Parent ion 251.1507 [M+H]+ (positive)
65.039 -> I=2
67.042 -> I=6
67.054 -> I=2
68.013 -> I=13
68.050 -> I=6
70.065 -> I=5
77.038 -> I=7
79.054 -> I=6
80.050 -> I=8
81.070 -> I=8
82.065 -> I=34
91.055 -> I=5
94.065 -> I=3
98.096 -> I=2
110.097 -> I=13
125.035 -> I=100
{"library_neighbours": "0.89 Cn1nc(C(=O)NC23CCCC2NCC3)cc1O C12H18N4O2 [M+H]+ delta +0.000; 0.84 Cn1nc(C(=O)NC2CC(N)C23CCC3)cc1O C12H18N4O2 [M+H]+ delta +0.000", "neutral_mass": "250.1430", "candidate_formulas": "C12H18N4O2 (+1.8 ppm), C12H26OS2 (+3.7 ppm), C10H23N2O3P (-4.8 ppm), C11H23ClN2O2 (-5.5 ppm); 7 CHNOPSFCl formulas within 10 ppm", "formula": "C12H18N4O2", "smiles": "C1(NC(=O)c2cc(O)n(C)n2)CCNC12CCC2", "instrument": "Bruker timsTOF Pro 2", "collision_energy": "60 eV", "ccs": "159.4"}
